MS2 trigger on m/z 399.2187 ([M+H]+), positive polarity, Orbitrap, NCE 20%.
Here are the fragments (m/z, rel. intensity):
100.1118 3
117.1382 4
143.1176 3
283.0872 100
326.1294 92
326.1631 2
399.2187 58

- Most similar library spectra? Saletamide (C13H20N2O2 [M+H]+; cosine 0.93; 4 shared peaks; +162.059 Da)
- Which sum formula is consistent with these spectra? C22H27FN4O2
- Major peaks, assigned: 326.1294 C18H17FN3O2+, 283.0872 C16H12FN2O2+, 117.1382 C6H17N2+
- To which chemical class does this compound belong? Indolines
- Resolved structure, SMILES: CCN(CC)CCNC(=O)c1c(C)[nH]c(C=C2C(=O)Nc3ccc(F)cc32)c1C
- Molecule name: Sunitinib
